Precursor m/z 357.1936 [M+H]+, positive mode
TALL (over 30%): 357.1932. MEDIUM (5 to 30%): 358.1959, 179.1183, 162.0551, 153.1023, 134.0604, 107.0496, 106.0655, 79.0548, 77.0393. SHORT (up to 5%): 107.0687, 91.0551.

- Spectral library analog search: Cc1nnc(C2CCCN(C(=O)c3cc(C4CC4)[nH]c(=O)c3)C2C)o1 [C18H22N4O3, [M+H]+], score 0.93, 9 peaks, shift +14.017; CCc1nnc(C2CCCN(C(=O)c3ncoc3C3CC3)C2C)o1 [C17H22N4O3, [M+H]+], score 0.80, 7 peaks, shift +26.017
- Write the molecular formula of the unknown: C19H24N4O3
- Fragment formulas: 179.1183 C10H15N2O+; 162.0551 C9H8NO2+; 134.0604 C8H8NO+; 106.0655 C7H8N+; 79.0548 C6H7+
- Elucidated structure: [nH]1c(C2CC2)cc(C(=O)N2CCCC(c3nnc(CC)o3)C2C)cc1=O
- Instrument: Bruker timsTOF Pro 2
- Collision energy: stepped 20/40/60 eV
- CCS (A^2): 188.8
